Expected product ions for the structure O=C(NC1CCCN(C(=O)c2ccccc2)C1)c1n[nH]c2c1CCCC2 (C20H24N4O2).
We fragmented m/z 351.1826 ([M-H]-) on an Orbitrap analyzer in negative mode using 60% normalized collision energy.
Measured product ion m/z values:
strong (>30%): 121.0765 [C7H9N2-] 41.9981 [CNO-] 119.0609 [C7H7N2-]
